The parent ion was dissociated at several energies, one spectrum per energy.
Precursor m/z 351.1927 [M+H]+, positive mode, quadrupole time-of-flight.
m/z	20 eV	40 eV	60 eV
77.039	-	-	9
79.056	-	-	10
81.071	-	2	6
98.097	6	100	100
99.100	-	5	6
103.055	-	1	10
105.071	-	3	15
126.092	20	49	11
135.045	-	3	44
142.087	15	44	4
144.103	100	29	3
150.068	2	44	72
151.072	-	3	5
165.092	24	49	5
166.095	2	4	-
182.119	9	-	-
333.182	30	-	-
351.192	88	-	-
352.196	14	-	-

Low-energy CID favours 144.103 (C7H14NO2+), whereas high-energy CID favours 98.097 (C6H12N+).
{"formula": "C18H26N2O5", "smiles": "COc1ccc(OC)c(CCNC(=O)N2CCC(C)C(C(=O)O)C2)c1"}
